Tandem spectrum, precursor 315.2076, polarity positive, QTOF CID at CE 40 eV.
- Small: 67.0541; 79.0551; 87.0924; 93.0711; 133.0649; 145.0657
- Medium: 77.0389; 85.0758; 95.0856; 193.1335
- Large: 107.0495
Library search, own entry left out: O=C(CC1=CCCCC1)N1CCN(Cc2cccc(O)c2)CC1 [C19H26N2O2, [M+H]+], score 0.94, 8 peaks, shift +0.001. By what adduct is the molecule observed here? [M+H-H2O]+. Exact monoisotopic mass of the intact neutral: 332.2100. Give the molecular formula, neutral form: C19H28N2O3. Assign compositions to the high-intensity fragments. 193.1335 C11H17N2O+, 107.0495 C7H7O+, 95.0856 C7H11+, 85.0758 C4H9N2+, 77.0389 C6H5+. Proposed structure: O=C(CC1(O)CCCCC1)N1CCN(Cc2cccc(O)c2)CC1.
